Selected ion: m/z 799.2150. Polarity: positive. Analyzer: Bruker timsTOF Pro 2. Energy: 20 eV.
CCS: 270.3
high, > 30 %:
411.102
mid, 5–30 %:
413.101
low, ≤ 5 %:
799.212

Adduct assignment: [2M+Na]+. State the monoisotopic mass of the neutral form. 388.1127. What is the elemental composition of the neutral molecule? C16H24N2O5S2.
